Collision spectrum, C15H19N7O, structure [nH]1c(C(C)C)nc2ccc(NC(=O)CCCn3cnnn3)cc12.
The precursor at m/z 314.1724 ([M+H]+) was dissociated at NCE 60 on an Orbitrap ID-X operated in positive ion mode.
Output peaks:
**INTENSE [over 30%]** 174.1025 [C10H12N3+]
**MODERATE [5 to 30%]** 134.0709 [C7H8N3+]; 147.0913 [C9H11N2+]; 159.0788 [C9H9N3+]; 160.0866 [C9H10N3+]; 161.0944 [C9H11N3+]; 173.0946 [C10H11N3+]; 176.1182 [C10H14N3+]
